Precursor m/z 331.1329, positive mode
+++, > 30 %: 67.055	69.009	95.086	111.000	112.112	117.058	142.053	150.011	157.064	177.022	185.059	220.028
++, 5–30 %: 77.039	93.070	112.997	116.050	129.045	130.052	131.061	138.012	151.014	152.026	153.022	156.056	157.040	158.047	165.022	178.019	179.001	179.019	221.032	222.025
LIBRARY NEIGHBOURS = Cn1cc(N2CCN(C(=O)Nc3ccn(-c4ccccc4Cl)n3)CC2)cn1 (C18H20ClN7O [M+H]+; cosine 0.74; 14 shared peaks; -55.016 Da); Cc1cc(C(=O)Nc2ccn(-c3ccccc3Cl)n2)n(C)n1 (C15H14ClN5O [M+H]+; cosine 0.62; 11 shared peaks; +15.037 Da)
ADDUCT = [M+H]+
NEUTRAL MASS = 330.1247
CANDIDATE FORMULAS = C22H18O3 (+0.1 ppm), C17H19ClN4O (+2.7 ppm), C14H29Cl2O2P (-7.9 ppm), C10H15F5N6O (+8.7 ppm); 63 CHNOPSFCl formulas within 10 ppm
FORMULA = C17H19ClN4O
DIAGNOSTIC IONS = 77.039 = phenyl
RDBE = 10
NAME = N-[1-(2-chlorophenyl)-1H-pyrazol-3-yl]-octahydrocyclopenta[c]pyrrole-2-carboxamide
SMILES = O=C(Nc1ccn(-c2ccccc2Cl)n1)N1CC2CCCC2C1
INSTRUMENT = Bruker timsTOF Pro 2
COLLISION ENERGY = 60 eV
CCS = 181.7
